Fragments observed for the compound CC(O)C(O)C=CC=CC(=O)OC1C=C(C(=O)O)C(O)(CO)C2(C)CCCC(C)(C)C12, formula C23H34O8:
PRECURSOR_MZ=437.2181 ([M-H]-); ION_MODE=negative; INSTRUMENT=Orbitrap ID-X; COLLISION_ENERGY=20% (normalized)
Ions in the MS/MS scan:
strong (>30%): 171.066 265.143
medium (5-30%): 207.139 221.154 437.216
weak (<5%): 203.144 247.133
